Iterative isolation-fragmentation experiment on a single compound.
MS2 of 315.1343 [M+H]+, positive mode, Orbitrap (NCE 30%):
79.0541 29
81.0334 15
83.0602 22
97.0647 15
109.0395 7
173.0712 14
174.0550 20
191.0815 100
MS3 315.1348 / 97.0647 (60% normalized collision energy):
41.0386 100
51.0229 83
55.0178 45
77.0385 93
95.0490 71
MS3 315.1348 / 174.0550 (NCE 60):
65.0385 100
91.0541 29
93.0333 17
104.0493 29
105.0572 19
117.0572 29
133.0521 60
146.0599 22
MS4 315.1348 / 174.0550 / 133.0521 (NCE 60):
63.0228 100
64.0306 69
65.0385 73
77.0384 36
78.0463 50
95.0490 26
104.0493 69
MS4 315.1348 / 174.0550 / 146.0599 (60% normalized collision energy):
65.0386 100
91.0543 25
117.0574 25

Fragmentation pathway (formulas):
C17H19N2O4+, minus C11H10N2O3 gives C6H9O+
C17H19N2O4+, minus C7H11NO2 gives C10H8NO2+, minus C2HO gives C8H7NO+
C17H19N2O4+, minus C7H11NO2 gives C10H8NO2+, minus CO gives C9H8NO+
Q: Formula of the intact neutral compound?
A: C17H18N2O4
Q: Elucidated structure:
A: c1ccc2c(c1)OCC(Cc1noc(C3CC4CCC3O4)n1)O2
